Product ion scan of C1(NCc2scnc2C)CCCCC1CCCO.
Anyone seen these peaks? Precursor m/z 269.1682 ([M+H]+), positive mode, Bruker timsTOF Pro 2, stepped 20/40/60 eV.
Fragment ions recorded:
# | peak_mz | rel_int
1 | 81.0703 | 6
2 | 85.0111 | 14
3 | 100.0219 | 2
4 | 112.0220 | 100
5 | 123.1172 | 3
6 | 129.0486 | 7
7 | 269.1687 | 13
